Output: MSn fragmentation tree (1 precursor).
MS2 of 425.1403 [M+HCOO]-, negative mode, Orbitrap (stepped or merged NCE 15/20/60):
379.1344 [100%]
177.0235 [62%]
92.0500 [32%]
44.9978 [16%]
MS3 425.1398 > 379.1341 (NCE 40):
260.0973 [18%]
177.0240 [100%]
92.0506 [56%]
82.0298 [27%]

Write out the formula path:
C20H21N6O3S- -(CH2O2)-> C19H19N6OS-
FORMULA	C19H20N6OS
SMILES	O=C(CN1CCN(c2ccnc(-c3nccs3)n2)CC1)Nc1ccccc1
